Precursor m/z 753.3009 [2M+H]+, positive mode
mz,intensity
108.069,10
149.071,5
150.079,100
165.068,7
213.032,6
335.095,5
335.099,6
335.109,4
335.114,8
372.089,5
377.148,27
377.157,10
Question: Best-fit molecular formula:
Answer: C19H24N2O4S
Question: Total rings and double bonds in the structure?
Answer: 9
Question: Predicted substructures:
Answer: amide, aniline nitrogen, sulfonamide, benzene ring
Question: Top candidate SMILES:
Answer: CCCOc1cc(C)c(C)cc1S(=O)(=O)Nc1ccc(NC(C)=O)cc1
Question: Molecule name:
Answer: N-[4-(4,5-dimethyl-2-propoxybenzenesulfonamido)phenyl]acetamide
Question: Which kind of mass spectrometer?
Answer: Bruker timsTOF Pro 2
Question: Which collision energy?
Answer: 40 eV
Question: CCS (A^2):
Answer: 277.4
